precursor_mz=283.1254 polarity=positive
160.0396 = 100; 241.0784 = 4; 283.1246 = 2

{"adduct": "[M+H]+", "neutral_mass": "282.1180", "formula": "C14H16F2N2O2", "fragments": "241.0784 C11H11F2N2O2+, 160.0396 C9H6NO2+", "neutral_losses": "C3H6 (propene) to 241.0784", "rdbe": "7", "smiles": "c12nc(C)oc1cccc2C(=O)N(CC(F)F)C(C)C", "instrument": "Bruker timsTOF Pro 2", "collision_energy": "20 eV", "ccs": "159.0"}
